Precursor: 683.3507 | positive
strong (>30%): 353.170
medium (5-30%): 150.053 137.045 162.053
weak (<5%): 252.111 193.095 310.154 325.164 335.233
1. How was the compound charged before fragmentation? [2M+Na]+
2. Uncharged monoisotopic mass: 330.1804
3. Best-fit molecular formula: C16H22N6O2
4. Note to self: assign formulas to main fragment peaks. 353.170 C16H22N6NaO2+, 193.095 C8H14N2NaO2+, 162.053 C7H9NNaO2+, 150.053 C6H9NNaO2+
5. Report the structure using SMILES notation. CNC(=O)CC1(O)CCCN(c2nnnn2-c2ccc(C)cc2)C1
6. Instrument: Bruker timsTOF Pro 2
7. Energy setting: 20/40/60 eV combined
8. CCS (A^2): 252.1
